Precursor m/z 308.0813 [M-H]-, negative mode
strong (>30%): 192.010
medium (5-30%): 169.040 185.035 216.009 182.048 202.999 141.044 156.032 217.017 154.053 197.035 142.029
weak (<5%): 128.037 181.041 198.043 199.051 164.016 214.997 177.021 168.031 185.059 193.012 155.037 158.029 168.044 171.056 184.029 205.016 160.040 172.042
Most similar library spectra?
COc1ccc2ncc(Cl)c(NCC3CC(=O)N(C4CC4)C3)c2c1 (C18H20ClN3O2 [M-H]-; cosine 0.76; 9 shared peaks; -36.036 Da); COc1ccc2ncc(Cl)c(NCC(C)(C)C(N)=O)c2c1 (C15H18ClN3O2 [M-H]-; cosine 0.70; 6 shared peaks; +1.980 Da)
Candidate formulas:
C14H16ClN3O3 (+1.8 ppm), C11H20Cl2F3NO (+3.8 ppm), C9H17Cl2N7O (+4.6 ppm), C17H12FN3O2 (-9.0 ppm); 50 CHNOPSFCl formulas within 10 ppm
Which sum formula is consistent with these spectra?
C14H16ClN3O3
Molecular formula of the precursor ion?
C14H15ClN3O3-
Label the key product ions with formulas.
217.017 C11H6ClN2O-; 197.035 C11H5N2O2-; 181.041 C11H5N2O-; 169.040 C10H5N2O-
Substructures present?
amide, alcohol, methoxy, benzene ring, pyridine, aryl chloride
Translate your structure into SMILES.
CNC(=O)C(O)CNc1c(Cl)cnc2ccc(OC)cc12
Substance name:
3-[(3-chloro-6-methoxyquinolin-4-yl)amino]-2-hydroxy-N-methylpropanamide
Instrument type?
Bruker timsTOF Pro 2
Collision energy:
60 eV
CCS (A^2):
166.3
